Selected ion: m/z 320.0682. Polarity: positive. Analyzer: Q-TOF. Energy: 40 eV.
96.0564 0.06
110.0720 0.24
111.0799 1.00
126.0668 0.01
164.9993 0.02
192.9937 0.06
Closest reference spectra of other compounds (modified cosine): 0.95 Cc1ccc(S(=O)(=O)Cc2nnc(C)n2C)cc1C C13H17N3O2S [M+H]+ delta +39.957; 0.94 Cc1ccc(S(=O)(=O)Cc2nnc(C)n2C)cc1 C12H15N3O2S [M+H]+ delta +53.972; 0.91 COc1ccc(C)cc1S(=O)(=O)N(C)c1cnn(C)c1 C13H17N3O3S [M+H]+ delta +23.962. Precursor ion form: [M+H]+. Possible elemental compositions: C12H12F3N3O2S (+2.2 ppm), C9H11ClF5N5 (-4.4 ppm), C7H10F5N7S (-9.2 ppm); 75 CHNOPSFCl formulas within 10 ppm. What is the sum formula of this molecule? C12H12F3N3O2S. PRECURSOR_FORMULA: C12H13F3N3O2S+. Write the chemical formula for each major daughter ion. 192.9937 C7H4F3OS+. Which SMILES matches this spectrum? CCc1nc(CS(=O)(=O)c2cccc(C(F)(F)F)c2)n[nH]1. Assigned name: 5-ethyl-3-{[3-(trifluoromethyl)benzenesulfonyl]methyl}-1H-1,2,4-triazole.
